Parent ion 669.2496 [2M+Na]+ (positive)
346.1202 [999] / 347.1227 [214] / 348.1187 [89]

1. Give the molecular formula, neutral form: C15H21N3O3S
2. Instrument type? Bruker timsTOF Pro 2
3. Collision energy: 40 eV
4. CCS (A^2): 254.8
